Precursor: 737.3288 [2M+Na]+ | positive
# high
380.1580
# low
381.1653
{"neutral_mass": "357.1689", "formula": "C19H23N3O4", "instrument": "Bruker timsTOF Pro 2", "collision_energy": "20 eV", "ccs": "261.3"}
